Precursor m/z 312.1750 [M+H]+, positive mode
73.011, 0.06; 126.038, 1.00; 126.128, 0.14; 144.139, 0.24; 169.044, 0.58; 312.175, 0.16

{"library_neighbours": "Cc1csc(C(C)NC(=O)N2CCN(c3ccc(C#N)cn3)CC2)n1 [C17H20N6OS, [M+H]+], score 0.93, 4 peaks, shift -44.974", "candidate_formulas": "C15H22F5N (+1.6 ppm), C15H25N3O2S (+3.1 ppm), C13H27FNO4P (+5.0 ppm); 25 CHNOPSFCl formulas within 10 ppm", "formula": "C15H25N3O2S", "groups": "urea; morpholine; thiazole", "smiles": "Cc1cnc(C(C)NC(=O)N2CC(C)(C)OC(C)(C)C2)s1", "instrument": "Bruker timsTOF Pro 2", "collision_energy": "stepped 20/40/60 eV", "ccs": "175.0"}
